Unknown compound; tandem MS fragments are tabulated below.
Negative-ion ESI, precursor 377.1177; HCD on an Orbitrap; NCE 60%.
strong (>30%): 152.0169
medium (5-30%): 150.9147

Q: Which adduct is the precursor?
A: [M+HCOO]-
Q: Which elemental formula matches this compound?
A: C17H20N2O3S
Q: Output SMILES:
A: CCOC(=O)c1c(NC(=O)Nc2ccccc2C)sc(C)c1C
Q: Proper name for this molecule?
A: ethyl 4,5-dimethyl-2-[(2-toluidinocarbonyl)amino]-3-thiophenecarboxylate
